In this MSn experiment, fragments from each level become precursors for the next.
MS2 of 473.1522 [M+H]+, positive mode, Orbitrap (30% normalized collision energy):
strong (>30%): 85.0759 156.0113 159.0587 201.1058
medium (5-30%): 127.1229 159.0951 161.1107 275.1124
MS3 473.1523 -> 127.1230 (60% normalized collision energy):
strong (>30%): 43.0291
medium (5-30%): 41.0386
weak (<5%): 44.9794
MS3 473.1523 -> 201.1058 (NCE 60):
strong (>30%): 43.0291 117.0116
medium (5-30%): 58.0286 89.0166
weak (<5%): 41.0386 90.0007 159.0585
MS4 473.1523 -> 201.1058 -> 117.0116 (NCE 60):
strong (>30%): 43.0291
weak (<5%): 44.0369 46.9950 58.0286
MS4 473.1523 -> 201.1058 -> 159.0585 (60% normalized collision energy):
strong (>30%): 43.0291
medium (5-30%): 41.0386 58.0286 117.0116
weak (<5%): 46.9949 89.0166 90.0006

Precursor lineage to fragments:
C19H29N4O6S2+ -(C12H14N2O6S2)-> C7H15N2+
C19H29N4O6S2+ -(C10H12N2O5S)-> C9H17N2OS+ -(C6H12)-> C3H5N2OS+
C19H29N4O6S2+ -(C10H12N2O5S)-> C9H17N2OS+ -(C3H6)-> C6H11N2OS+
FORMULA	C19H28N4O6S2
CLASS	Lactams / Beta lactams
SMILES	CC(=O)OCC1=C(C(=O)O)N2C(=O)C(NC(=O)CSC(=NC(C)C)NC(C)C)C2SC1
NAME	Cefathiamidine
